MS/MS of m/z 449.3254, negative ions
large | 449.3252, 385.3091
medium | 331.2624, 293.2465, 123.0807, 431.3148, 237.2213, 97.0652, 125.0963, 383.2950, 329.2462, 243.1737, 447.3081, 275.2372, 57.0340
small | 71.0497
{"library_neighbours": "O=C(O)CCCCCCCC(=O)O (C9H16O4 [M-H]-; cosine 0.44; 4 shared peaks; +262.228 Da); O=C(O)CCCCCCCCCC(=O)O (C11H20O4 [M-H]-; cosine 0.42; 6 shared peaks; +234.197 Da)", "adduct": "[M-H]-", "formula": "C27H46O5", "precursor_ion": "C27H45O5-", "fragments": "431.3148 C27H43O4-; 385.3091 C26H41O2-; 331.2624 C22H35O2-; 293.2465 C19H33O2-; 237.2213 C16H29O-; 125.0963 C8H13O-; 123.0807 C8H11O-; 97.0652 C6H9O-", "class": "Lipids and lipid-like molecules > Steroids and steroid derivatives > Bile acids, alcohols and derivatives", "groups": "carboxylic acid; alcohol; steroid-type tetracycle", "smiles": "CCC1C(O)C2C(CC(O)C3(C)C(C(C)CC(C)C(=O)O)CCC23)C2(C)CCC(O)CC12", "instrument": "Orbitrap ID-X", "collision_energy": "60% (normalized)"}
